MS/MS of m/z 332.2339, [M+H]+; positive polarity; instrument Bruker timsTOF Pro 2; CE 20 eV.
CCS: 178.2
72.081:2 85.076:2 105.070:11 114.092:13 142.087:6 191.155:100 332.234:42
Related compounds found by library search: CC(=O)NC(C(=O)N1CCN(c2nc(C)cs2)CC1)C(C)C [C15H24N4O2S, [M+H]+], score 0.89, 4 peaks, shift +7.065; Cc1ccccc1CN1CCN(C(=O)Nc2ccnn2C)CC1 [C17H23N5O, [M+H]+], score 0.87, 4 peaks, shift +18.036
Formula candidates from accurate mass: C16H30FN3O3 (-1.5 ppm), C19H29N3O2 (+2.0 ppm), C14H30ClN7 (+4.5 ppm), C16H33N3O2S (-8.2 ppm); 13 CHNOPSFCl formulas within 10 ppm
What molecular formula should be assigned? C19H29N3O2
Which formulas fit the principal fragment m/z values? 191.155 C12H19N2+; 114.092 C6H12NO+; 105.070 C8H9+
Sum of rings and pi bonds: 7
In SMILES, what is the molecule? CC(=O)NC(C(=O)N1CCN(Cc2ccccc2C)CC1)C(C)C
